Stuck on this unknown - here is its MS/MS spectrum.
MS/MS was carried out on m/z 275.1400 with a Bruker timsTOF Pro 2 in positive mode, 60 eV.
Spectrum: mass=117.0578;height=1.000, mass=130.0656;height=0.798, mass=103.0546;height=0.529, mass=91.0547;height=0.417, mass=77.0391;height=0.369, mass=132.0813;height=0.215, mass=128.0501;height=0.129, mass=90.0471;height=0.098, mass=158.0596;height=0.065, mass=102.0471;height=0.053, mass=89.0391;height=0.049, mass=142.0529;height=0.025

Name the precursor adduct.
[M+H]+
Precursor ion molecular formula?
C15H19N2O3+
Annotate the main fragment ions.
132.0813 C9H10N+, 130.0656 C9H8N+, 128.0501 C9H6N+, 117.0578 C8H7N+, 77.0391 C6H5+
From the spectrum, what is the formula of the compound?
C15H18N2O3
Anyone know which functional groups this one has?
amide, alcohol, benzene ring, indole
Structure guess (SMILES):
C1C(NC(=O)c2cccc3c2ccn3C)CC(O)C1O
